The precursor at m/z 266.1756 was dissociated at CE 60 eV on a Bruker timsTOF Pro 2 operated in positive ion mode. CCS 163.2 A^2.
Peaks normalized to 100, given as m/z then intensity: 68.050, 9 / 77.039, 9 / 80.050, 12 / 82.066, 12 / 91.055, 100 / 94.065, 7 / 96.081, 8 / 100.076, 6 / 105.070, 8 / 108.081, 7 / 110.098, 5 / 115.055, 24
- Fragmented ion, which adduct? [M+H]+
- Give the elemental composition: C15H23NO3
- Proposed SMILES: COC1CC(CO)N(CCOc2cccc(C)c2)C1
- Putative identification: [(2S,4S)-4-methoxy-1-[2-(3-methylphenoxy)ethyl]pyrrolidin-2-yl]methanol
